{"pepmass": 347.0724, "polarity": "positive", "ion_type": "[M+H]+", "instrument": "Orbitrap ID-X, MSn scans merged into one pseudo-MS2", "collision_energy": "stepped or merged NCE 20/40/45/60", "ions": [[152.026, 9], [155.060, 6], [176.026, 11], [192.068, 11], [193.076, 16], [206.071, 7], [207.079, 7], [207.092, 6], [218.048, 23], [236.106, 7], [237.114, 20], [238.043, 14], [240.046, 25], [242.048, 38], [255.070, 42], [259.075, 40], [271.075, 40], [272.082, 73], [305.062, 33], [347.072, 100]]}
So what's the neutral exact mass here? 346.0655
Formula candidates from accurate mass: C16H15ClN4OS (-1.1 ppm), C11H12F2N6O3S (-2.4 ppm), C21H11FO4 (+2.9 ppm), C9H6F4N10O (-3.2 ppm); 59 CHNOPSFCl formulas within 5 ppm
What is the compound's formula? C16H15ClN4OS
Formula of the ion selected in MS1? C16H16ClN4OS+
Assign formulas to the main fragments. 305.062 C14H14ClN4S+, 259.075 C13H12ClN4+, 255.070 C13H11N4S+, 242.048 C13H9ClN3+, 238.043 C13H8N3S+
Give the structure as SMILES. CC(=O)CSc1nnc(C)c2c(C)n(-c3ccccc3Cl)nc12
